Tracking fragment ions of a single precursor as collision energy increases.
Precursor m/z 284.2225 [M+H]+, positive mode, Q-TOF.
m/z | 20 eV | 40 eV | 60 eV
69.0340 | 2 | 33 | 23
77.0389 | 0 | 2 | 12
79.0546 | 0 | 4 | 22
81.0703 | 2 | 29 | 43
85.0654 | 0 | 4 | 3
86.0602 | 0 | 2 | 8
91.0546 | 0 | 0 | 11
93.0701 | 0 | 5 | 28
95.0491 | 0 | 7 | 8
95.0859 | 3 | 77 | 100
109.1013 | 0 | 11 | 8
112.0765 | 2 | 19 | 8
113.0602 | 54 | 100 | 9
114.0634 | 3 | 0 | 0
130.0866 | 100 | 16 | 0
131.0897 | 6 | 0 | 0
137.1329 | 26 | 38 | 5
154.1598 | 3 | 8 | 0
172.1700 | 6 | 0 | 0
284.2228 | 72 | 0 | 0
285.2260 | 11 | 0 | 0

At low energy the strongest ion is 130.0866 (C6H12NO2+), but at high energy 95.0859 (C7H11+) outgrows it.
Fragments: 137.1329 C10H17+, 130.0866 C6H12NO2+, 113.0602 C6H9O2+, 112.0765 C6H10NO+, 109.1013 C8H13+, 95.0859 C7H11+, 93.0701 C7H9+, 81.0703 C6H9+
Formula: C16H29NO3
Smiles: CC1CC(C)(C)CC(CO)(NC(=O)C2CCOC2C)C1
Name: N-[1-(hydroxymethyl)-3,3,5-trimethylcyclohexyl]-2-methyloxolane-3-carboxamide
